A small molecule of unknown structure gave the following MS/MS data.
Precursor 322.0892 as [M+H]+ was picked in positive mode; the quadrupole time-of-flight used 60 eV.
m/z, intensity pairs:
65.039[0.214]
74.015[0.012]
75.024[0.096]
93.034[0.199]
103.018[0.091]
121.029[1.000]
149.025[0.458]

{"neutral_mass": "321.0813", "precursor_ion": "C16H14F2NO4+", "fragments": "121.029 C7H5O2+; 103.018 C7H3O+; 93.034 C6H5O+", "formula": "C16H13F2NO4", "rdbe": "10", "groups": "carboxylic acid, amide, benzene ring, aryl fluoride", "smiles": "O=C(O)c1cccc(C(=O)NCCOc2ccc(F)cc2F)c1"}
